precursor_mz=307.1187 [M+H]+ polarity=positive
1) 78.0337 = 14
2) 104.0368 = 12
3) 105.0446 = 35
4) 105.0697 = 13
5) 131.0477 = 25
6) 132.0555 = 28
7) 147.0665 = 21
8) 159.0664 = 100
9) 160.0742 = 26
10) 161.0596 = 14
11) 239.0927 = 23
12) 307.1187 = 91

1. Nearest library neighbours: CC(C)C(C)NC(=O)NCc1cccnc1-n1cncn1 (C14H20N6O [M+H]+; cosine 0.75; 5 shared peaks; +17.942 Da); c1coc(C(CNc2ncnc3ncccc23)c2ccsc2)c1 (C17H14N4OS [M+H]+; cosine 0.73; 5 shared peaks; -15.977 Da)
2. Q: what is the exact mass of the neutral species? 306.1117
3. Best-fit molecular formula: C17H14N4O2
4. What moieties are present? pyridine, furan, pyrimidine
5. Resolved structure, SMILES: c1coc(C(CNc2ncnc3cnccc23)c2ccco2)c1
6. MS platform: Orbitrap ID-X, MSn scans merged into one pseudo-MS2
7. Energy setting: stepped or merged NCE 20/30/40/60
